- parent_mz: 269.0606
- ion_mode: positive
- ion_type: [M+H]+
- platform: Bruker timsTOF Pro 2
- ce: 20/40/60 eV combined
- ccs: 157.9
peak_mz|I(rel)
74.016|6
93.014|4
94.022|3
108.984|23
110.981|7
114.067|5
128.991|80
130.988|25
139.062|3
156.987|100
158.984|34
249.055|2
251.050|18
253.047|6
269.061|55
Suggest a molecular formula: C11H10ClFN4O. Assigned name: 3-chloro-N-(1,3-dimethyl-1H-1,2,4-triazol-5-yl)-4-fluorobenzamide. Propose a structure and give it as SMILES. Cc1nc(NC(=O)c2ccc(F)c(Cl)c2)n(C)n1.
